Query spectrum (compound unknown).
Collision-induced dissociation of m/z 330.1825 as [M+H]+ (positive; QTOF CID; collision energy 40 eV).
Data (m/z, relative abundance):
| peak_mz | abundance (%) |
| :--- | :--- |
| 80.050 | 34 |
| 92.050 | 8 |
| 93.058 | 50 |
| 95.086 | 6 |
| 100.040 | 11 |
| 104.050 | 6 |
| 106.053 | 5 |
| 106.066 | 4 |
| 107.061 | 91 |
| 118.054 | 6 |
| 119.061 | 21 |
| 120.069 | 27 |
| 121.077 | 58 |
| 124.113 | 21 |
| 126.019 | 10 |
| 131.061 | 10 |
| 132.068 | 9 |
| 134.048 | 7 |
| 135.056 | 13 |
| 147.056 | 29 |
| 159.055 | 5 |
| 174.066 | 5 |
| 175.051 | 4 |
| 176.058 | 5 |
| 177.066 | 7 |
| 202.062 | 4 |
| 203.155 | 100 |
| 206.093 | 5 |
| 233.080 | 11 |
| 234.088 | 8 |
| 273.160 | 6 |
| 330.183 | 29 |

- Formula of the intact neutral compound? C18H23N3O3
- Detected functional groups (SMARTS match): amide, methoxy, pyridine
- Proposed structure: COc1cc(C(=O)N(Cc2ccncc2)CC2CCCCC2)on1
